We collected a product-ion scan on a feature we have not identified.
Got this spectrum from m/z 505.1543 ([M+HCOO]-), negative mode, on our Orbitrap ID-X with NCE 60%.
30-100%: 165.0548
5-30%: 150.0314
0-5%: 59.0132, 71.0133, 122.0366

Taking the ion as [M+HCOO]-, the neutral mass is 505.1543 - 44.9982 = 460.1561 Da.
The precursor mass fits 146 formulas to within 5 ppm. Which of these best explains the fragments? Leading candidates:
C17H28N6O5S2 -0.4 ppm, 100%
C18H27F3O10 +1.0 ppm, 100%
C24H28O7S +1.1 ppm, 100%
C17H20N10O6 -1.4 ppm, 100%
C20H28O12 -4.3 ppm, 100%
Parsimony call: C20H28O12 (-4.3 ppm, RDBE 7) beats C18H27F3O10, which covers the fragments equally but needs more heteroatom kinds.
Observed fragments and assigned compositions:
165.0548 C9H9O3-, loss of C12H20O11
150.0314 C8H6O3-, loss of C13H23O11
We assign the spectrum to Paeonolide, formula C20H28O12, SMILES COc1ccc(C(C)=O)c(OC2OC(COC3OCC(O)C(O)C3O)C(O)C(O)C2O)c1.
